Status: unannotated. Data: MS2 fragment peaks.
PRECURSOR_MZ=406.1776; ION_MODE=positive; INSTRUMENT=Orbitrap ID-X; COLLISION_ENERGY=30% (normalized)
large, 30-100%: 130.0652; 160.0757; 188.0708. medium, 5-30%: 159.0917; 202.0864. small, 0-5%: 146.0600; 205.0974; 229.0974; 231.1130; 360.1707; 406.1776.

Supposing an [M+H]+ ion, M works out to 406.1776 - 1.0073 = 405.1703 Da.
Got 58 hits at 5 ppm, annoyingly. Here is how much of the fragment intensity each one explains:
C20H24FN3O5 +0.8 ppm, 98%
C16H23N9O2S +1.9 ppm, 100%
C23H23N3O4 +3.6 ppm, 100%
Candidate C23H23N3O4 preferred (+3.6 ppm, RDBE 14); candidates such as C16H23N9O2S achieve the same coverage only with more heteroatom kinds.
Main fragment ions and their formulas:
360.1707 C22H22N3O2+, loss of formic acid (or H2O + CO) (CH2O2)
231.1130 C13H15N2O2+, loss of C10H9NO2
229.0974 C13H13N2O2+, loss of C10H11NO2
205.0974 C11H13N2O2+, loss of C12H11NO2
202.0864 C12H12NO2+, loss of C11H12N2O2
188.0708 C11H10NO2+, loss of C12H14N2O2
160.0757 C10H10NO+, loss of C13H14N2O3
159.0917 C10H11N2+, loss of C13H13NO4; tryptophan immonium
130.0652 C9H8N+, loss of C14H16N2O4; indolylmethyl (quinolinium)
Substructures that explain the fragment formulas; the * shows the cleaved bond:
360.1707 *C(Cc1c[nH]c2ccccc12)NC(=O)CCn1ccc2cc(OC)ccc21
231.1130 *C(*)NC(=O)CCn1ccc2cc(OC)ccc21
205.0974 *NC(Cc1c[nH]c2ccccc12)C(=O)O
202.0864 *C(=O)CCn1ccc2cc(OC)ccc21
Compound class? Organic acids and derivatives > Carboxylic acids and derivatives
What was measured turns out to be COc1ccc2c(ccn2CCC(=O)NC(Cc2c[nH]c3ccccc23)C(=O)O)c1, i.e. C23H23N3O4.
